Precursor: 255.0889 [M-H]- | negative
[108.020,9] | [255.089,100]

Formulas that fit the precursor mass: C13H12N4O2 (+0.6 ppm), C10H21FO2S2 (-2.0 ppm), C10H16ClF3N2 (+3.0 ppm), C7H18Cl2N6 (-3.2 ppm), C10H13FN4O3 (-3.9 ppm); 9 CHNOPSFCl formulas within 5 ppm
Suggest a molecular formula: C13H12N4O2
Annotated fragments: 108.020 C4H2N3O-
The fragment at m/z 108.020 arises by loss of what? C9H9NO
Give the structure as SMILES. O=C1CCc2cc(C(=O)Nc3ccn[nH]3)ccc2N1
Instrument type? Orbitrap ID-X
Energy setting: NCE 20%
